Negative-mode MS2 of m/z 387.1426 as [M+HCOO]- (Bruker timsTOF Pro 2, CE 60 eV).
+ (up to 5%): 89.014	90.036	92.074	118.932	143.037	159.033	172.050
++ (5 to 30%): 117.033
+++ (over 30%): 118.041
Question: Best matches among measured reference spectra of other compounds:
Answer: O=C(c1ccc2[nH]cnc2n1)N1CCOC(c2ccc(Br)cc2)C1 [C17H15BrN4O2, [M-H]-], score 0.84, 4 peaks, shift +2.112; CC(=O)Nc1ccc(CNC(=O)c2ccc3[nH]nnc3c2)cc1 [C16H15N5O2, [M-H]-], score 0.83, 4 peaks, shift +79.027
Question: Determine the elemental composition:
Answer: C16H18N6O3
Question: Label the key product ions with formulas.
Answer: 159.033 C7H3N4O-; 118.041 C6H4N3-; 89.014 C5HN2-
Question: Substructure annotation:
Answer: amide; pyrazole
Question: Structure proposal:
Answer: N(C(=O)c1cnn2ccncc12)C1COCC1Oc1cnn(CC)c1
